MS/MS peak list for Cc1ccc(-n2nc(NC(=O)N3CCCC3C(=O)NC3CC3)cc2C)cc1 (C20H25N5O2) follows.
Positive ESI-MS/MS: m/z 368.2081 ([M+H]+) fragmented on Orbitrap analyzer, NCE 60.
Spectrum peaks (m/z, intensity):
#;mz;relative abundance
1;70.0649;1000
2;131.0728;223
3;144.0806;182
4;145.0759;496
5;146.0963;178
6;171.0917;153
7;174.0662;201
8;214.0976;655
